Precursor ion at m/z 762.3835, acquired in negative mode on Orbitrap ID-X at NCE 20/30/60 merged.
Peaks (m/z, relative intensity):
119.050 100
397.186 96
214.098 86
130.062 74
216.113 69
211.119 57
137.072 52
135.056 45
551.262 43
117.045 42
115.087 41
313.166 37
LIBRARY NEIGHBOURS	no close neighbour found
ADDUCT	[M-H]-
FORMULA	C39H53N7O9
CLASS	Organic acids and derivatives > Carboxylic acids and derivatives > Amino acids, peptides, and analogues
SMILES	CCC(C)C1NC(=O)C2CCCN2C(=O)C(C(C)C)NC(=O)c2ccccc2NC(=O)C(Cc2ccc(O)cc2)NC(=O)C(C)NC(=O)C(C(C)O)NC1=O
